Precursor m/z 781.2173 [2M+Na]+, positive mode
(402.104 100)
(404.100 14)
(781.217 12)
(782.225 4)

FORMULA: C16H21N5O2S2
INSTRUMENT: Bruker timsTOF Pro 2
COLLISION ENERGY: 20 eV
CCS: 264.7
